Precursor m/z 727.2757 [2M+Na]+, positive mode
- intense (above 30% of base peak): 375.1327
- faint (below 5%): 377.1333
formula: C20H20N2O4
fragments: 375.1327 C20H20N2NaO4+
rdbe: 12
instrument: Bruker timsTOF Pro 2
collision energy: 20 eV
ccs: 254.9
